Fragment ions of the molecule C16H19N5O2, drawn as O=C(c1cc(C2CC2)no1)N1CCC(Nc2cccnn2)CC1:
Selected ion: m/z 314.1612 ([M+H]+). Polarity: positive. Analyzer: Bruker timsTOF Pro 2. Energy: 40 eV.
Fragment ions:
80.0496 21
82.0655 5
84.0809 33
96.0560 71
108.0449 100
117.0703 8
134.0714 6
136.0399 94
152.0716 4
162.1032 7
165.0659 5
205.1095 4
219.1132 16
CCS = 174.4
